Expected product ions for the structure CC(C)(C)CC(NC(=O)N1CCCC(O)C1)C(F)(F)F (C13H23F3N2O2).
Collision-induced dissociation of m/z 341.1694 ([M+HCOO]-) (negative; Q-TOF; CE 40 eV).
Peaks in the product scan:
x=68.996 h=16 label=CF3-
x=82.066 h=11 label=C5H8N-
x=96.082 h=11 label=C6H10N-
x=98.061 h=22 label=C5H8NO-
x=100.077 h=29 label=C5H10NO-
x=174.073 h=14 label=C8H10F2NO-
x=194.081 h=14 label=C8H11F3NO-
x=207.151 h=25 label=C12H19N2O-
x=225.161 h=100 label=C12H21N2O2-
x=235.145 h=14 label=C13H19N2O2-
x=275.157 h=94 label=C13H21F2N2O2-
x=295.165 h=41 label=C13H22F3N2O2-
CCS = 172.2
